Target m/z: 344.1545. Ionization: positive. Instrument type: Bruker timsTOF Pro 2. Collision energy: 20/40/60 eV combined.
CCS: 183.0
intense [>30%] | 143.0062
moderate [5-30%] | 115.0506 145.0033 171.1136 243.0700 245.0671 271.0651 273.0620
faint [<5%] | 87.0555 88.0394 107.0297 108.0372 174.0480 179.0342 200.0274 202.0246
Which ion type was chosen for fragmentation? [M+H]+
Molecular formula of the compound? C16H23ClFN3O2
Notes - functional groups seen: amide, urea, benzene ring, aryl fluoride, aryl chloride
Top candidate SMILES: N(C(=O)C(C)NC(=O)N(C)Cc1ccc(Cl)c(F)c1)C(C)CC
